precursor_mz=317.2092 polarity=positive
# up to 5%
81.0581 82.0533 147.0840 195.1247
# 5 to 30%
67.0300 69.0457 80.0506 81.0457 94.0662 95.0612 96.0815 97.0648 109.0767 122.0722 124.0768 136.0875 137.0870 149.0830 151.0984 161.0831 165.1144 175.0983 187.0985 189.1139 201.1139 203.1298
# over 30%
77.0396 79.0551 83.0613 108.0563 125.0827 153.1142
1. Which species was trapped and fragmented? [M+H]+
2. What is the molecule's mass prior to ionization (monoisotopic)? 316.2012
3. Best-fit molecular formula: C16H24N6O
4. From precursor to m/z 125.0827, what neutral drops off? C11H16N2O
5. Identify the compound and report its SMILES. CCNc1nc(C)cc(NC2CC(Cn3cccn3)CC2O)n1
6. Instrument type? Bruker timsTOF Pro 2
7. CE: 60 eV
8. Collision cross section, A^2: 179.6
